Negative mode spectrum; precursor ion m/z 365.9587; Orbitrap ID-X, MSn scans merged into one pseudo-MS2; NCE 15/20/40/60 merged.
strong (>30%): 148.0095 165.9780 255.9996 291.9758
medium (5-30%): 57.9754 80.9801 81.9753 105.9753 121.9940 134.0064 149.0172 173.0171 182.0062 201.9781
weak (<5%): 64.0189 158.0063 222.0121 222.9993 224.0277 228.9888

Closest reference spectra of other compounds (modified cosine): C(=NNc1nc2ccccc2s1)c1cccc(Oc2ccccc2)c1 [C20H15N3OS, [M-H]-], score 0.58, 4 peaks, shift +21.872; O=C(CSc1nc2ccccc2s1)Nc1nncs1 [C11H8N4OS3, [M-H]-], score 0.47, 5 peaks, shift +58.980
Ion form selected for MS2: [M-H]-
Mass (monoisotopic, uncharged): 366.9675
Molecular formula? C14H10ClN3OS3
Groups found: amide; thioether; benzene ring; thiophene; thiazole; aryl chloride
Give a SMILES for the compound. s1c(SCC(=O)NN=Cc2ccc(Cl)s2)nc2ccccc12
